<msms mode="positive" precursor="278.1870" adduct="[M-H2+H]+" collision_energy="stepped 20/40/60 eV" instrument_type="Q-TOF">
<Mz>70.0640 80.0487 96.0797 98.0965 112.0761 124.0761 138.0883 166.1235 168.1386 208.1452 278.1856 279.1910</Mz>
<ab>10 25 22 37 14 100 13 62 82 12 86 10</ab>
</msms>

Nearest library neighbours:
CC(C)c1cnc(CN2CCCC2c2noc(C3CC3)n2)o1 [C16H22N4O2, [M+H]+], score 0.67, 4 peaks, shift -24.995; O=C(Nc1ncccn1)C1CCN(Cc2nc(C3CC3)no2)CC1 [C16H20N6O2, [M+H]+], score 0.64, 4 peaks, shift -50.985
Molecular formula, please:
C15H25N3O2
Compound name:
3-{1-[2-(cyclopropylmethoxy)ethyl]pyrrolidin-2-yl}-5-(propan-2-yl)-1,2,4-oxadiazole
Molecular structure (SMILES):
CC(C)c1nc(C2CCCN2CCOCC2CC2)no1
